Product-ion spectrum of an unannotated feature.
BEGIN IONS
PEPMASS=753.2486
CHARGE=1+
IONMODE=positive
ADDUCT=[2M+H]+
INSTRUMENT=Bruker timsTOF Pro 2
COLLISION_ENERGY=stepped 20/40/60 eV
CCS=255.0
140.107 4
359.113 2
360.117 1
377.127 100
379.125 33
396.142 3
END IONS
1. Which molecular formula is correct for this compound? C19H21ClN2O4
2. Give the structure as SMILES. O=C(O)CCC1CCCCN1C(=O)Cc1coc(-c2ccc(Cl)cc2)n1
